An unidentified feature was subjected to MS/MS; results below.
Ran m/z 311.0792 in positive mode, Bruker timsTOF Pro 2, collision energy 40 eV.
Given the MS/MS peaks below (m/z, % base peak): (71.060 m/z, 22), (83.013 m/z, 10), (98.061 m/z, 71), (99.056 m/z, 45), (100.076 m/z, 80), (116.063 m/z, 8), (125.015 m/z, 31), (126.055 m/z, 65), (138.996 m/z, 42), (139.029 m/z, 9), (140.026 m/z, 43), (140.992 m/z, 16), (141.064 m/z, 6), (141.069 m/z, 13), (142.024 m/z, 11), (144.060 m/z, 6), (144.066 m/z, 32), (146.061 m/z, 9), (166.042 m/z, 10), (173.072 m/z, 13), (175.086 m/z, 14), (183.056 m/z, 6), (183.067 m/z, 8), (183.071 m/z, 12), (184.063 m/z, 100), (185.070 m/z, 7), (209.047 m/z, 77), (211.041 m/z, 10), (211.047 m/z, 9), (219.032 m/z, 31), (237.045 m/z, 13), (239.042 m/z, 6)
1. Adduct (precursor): [M+H]+
2. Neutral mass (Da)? 310.0720
3. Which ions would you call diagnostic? 125.015 = chlorobenzyl
4. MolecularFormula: C14H15ClN2O4
5. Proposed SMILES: CC(C(=O)O)C(=O)N1CCNC(=O)C1c1ccccc1Cl
